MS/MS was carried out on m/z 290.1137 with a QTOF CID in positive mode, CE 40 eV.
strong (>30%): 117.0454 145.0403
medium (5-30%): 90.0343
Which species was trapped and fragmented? [M+H]+
Formulas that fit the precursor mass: C14H15N3O4 (+0.6 ppm), C10H22F2NO2PS (-4.4 ppm), C9H21FNO6P (-9.1 ppm); 32 CHNOPSFCl formulas within 10 ppm
Elemental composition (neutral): C14H15N3O4
Which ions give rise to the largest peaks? 145.0403 C8H5N2O+, 117.0454 C7H5N2+
Structure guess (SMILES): COC1(C(=O)O)CCN(C(=O)c2ccc3[nH]ncc3c2)C1
